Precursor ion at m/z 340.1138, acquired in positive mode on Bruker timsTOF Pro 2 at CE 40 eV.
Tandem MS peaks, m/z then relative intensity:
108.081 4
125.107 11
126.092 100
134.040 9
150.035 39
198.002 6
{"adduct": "[M+H]+", "formula": "C15H18FN3O3S", "smiles": "NC(=O)CC1CCCN(S(=O)(=O)c2c[nH]c3cccc(F)c23)C1"}
